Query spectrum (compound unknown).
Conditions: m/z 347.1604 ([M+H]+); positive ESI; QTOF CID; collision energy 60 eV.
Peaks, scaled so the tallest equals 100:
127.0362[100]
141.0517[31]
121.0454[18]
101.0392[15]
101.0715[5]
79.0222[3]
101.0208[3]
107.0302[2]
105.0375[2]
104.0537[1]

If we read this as [M+H]+, the neutral should be 347.1604 - 1.0073 = 346.1531 Da.
Within 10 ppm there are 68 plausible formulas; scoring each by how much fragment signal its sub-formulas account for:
C14H18F4N6 +0.6 ppm, 99%
C11H22N8O3S -1.3 ppm, 99%
C16H24F2N2O2S +1.4 ppm, 100%
C13H25F3N2O3S -1.9 ppm, 100%
C13H22F4N2O4 +4.5 ppm, 99%
No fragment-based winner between C16H24F2N2O2S and C13H25F3N2O3S; C16H24F2N2O2S is assigned (+1.4 ppm, RDBE 5).
Peak-by-peak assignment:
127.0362 C7H5F2+, loss of C9H20N2O2S
101.0715 C4H9N2O+, loss of C12H16F2OS
79.0222 C2H7OS+, loss of C14H18F2N2O
Fragment-to-structure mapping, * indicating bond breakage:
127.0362 *C(*)c1ccc(F)cc1F
101.0715 *CC(C)NC(=O)N*
79.0222 *CS(C)=O
Annotation: CC(CS(C)=O)NC(=O)NC(c1ccc(F)cc1F)C(C)(C)C, C16H24F2N2O2S
